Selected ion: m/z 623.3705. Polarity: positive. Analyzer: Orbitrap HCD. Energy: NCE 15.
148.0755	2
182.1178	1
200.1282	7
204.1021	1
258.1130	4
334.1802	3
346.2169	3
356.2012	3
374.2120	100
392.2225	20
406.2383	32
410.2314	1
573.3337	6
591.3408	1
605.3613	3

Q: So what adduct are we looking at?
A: [M+H]+
Q: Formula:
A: C36H50N2O7
Q: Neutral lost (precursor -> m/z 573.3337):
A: CH6O2
Q: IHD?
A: 13
Q: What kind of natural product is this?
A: Polyketides; Macrolides
Q: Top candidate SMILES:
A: COC1C=CC=CC=CCC(OC(=O)C(C)NC(=O)C2CCCCC2)C(C)C(O)C(C)=CCCc2cc(O)cc(c2)NC(=O)C1
Q: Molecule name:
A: Trienomycin A
Q: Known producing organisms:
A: Streptomyces seoulensis
